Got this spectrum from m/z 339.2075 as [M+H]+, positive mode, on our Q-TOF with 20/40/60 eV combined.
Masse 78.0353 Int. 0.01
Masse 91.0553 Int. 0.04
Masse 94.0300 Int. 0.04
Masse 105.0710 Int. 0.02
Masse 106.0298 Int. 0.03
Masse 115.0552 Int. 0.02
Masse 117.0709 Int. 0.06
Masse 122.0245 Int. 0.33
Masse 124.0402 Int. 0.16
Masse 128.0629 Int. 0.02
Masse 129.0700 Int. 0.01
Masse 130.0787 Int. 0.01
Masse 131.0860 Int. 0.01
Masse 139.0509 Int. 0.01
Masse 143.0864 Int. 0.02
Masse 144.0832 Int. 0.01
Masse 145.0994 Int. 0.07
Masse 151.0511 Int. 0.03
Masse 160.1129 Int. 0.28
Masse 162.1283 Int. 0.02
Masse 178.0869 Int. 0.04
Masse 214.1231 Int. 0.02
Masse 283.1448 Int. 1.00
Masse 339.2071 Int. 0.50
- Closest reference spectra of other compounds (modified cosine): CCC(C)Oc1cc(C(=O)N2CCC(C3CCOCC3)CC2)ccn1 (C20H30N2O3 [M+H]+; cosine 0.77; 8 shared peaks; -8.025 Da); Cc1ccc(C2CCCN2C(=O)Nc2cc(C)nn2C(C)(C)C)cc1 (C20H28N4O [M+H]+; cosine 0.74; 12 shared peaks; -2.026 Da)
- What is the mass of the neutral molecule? 338.1994
- Which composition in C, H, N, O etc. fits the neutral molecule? C21H26N2O2
- What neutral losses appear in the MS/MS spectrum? C4H8 (butene) to 283.1448
- Notable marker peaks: 91.0553 = benzyl/tropylium
- Which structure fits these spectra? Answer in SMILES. CC(C)COc1ccc(C(=O)N2CCC(c3ccccc3)C2C)cn1
- Library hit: 5-(2-methyl-3-phenylpyrrolidine-1-carbonyl)-2-(2-methylpropoxy)pyridine
